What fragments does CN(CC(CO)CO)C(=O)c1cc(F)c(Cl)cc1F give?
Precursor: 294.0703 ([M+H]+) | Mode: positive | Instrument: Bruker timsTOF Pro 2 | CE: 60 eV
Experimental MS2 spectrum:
96.985; 23
112.012; 12
144.985; 2
146.981; 98
174.979; 100
